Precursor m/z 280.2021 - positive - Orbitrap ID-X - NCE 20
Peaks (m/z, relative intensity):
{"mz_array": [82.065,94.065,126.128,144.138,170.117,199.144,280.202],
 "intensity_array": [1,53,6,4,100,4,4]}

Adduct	[M+H]+
Fragments	170.117 C9H16NO2+; 126.128 C8H16N+; 94.065 C6H8N+
Formula	C15H25N3O2
Rdbe	5
Groups	alcohol, urea, piperidine
Smiles	C(=O)(NCc1cccn1C)N1CCC(CC)(CO)CC1
